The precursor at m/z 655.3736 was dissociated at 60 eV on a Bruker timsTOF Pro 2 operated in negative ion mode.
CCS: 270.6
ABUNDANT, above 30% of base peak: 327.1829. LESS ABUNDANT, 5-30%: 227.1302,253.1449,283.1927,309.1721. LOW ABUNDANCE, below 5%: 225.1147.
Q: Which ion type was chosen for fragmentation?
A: [2M-H]-
Q: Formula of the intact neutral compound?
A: C18H24N4O2
Q: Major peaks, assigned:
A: 327.1829 C18H23N4O2-; 309.1721 C18H21N4O-; 283.1927 C17H23N4-; 227.1302 C13H15N4-
Q: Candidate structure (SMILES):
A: c1ccccc1-c1n[nH]c(C2CCN(CCCCC(=O)O)CC2)n1
